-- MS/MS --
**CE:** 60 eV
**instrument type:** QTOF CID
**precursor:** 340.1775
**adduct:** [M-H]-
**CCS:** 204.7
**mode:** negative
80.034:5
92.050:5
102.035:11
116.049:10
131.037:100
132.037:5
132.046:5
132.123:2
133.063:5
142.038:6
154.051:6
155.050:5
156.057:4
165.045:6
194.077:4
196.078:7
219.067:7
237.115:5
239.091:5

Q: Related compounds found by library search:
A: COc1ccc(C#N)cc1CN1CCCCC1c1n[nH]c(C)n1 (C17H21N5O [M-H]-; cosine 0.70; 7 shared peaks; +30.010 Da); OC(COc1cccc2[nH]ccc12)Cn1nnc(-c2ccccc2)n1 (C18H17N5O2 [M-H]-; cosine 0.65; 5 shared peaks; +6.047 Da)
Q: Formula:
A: C18H23N5O2
Q: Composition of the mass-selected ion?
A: C18H22N5O2-
Q: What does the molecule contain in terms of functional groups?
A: methoxy, tertiary amine, nitrile, benzene ring, piperidine
Q: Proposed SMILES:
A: COCc1n[nH]c(C2CCCCN2Cc2cc(C#N)ccc2OC)n1
